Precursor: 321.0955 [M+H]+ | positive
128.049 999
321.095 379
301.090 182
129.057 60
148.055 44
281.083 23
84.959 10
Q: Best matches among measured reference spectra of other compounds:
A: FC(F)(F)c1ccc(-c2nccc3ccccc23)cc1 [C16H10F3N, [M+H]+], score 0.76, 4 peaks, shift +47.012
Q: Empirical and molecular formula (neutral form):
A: C15H11F3N4O
Q: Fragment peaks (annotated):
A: 301.090 C15H11F2N4O+; 128.049 C9H6N+
Q: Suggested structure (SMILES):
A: Cn1cc(NC(=O)c2ccc3ncccc3c2)c(C(F)(F)F)n1
Q: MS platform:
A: Orbitrap ID-X
Q: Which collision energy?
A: NCE 20/45/60 merged
